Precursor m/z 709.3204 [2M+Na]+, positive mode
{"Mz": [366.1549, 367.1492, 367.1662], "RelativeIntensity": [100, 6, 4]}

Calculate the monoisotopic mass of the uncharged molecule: 343.1644. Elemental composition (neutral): C17H21N5O3. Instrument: Bruker timsTOF Pro 2. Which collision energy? 40 eV. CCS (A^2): 253.3.
